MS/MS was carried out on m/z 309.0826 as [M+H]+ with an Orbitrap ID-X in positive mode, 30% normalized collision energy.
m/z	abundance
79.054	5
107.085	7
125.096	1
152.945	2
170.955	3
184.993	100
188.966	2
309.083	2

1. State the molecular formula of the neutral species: C15H17ClN2OS
2. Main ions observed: 184.993 C7H6ClN2S+, 107.085 C8H11+, 79.054 C6H7+
3. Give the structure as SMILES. O=C(CCC1CCCC1)Nc1nc2ccc(Cl)cc2s1
4. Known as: N-(6-chloro-1,3-benzothiazol-2-yl)-3-cyclopentylpropanamide
